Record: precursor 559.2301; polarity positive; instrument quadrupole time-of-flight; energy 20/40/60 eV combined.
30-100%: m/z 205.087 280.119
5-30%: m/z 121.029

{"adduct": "[2M+H]+", "formula": "C14H17NO5", "smiles": "O=C(O)CNC(=O)c1cccc(OCC2CCCO2)c1"}
